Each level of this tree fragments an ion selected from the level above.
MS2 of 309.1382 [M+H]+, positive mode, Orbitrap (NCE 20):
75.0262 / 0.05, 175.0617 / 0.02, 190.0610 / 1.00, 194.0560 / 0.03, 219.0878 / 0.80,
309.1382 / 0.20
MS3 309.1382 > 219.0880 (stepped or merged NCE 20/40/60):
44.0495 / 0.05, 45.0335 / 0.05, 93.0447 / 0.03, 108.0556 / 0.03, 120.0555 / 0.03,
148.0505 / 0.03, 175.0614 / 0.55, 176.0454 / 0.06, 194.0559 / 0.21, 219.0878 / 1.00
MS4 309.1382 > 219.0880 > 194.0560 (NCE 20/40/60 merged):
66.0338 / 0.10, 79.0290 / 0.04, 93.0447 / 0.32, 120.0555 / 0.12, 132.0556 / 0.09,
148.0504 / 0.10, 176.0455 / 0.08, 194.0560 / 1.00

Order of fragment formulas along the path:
C14H21N4O2S+ -(C4H10S)-> C10H11N4O2+
Empirical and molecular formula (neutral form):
C14H20N4O2S
Annotated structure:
S(CCNC(=O)c1cnc2c(cnn2C)c1OC)C(C)C
